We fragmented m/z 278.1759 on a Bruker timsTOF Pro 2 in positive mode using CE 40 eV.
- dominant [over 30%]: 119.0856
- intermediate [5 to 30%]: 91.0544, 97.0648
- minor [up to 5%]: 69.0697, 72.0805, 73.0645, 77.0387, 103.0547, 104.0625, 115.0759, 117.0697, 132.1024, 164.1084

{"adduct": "[M+H]+", "neutral_mass": "277.1678", "precursor_ion": "C16H24NO3+", "fragments": "119.0856 C9H11+, 97.0648 C6H9O+, 91.0544 C7H7+, 73.0645 C4H9O+, 72.0805 C4H10N+", "diagnostic_ions": "91.0544 = benzyl/tropylium", "formula": "C16H23NO3", "rdbe": "6", "groups": "carboxylic acid; amide; benzene ring", "smiles": "CCC(C)(CC(=O)O)NC(=O)Cc1cc(C)ccc1C"}
